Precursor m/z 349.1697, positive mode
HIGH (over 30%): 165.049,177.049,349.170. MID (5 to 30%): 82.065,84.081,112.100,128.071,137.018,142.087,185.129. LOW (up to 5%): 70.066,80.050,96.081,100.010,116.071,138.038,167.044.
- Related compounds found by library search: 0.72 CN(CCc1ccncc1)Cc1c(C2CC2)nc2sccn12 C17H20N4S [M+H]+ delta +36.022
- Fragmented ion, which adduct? [M+H]+
- Neutral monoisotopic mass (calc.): 348.1620
- Anyone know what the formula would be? C17H24N4O2S
- What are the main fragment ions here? 177.049 C9H9N2S+; 165.049 C8H9N2S+; 112.100 C6H12N2+
- RDBE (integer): 8
- Structure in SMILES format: c1(C2CC2)nc2sccn2c1CN1CCCN(CC(=O)OC)CC1
- Identify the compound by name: methyl 2-[4-({6-cyclopropylimidazo[2,1-b][1,3]thiazol-5-yl}methyl)-1,4-diazepan-1-yl]acetate
- MS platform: Bruker timsTOF Pro 2
- CE: 20/40/60 eV combined
- CCS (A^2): 180.4
